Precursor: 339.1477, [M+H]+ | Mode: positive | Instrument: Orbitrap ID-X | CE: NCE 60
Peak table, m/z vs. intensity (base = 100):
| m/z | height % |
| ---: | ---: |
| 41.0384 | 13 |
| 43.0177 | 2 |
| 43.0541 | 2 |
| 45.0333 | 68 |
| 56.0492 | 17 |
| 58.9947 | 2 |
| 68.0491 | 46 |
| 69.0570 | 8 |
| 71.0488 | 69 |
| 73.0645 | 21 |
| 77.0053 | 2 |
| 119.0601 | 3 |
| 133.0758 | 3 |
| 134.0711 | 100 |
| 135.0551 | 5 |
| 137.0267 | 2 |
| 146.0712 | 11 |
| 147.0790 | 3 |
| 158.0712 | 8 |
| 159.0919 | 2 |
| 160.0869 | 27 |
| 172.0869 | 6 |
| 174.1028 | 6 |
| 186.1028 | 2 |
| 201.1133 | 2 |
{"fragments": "134.0711 C7H8N3+; 71.0488 C4H7O+; 45.0333 C2H5O+", "formula": "C15H22N4O3S", "smiles": "COCCCS(=O)(=O)N1CCN(c2nccc(C)c2C#N)CC1"}
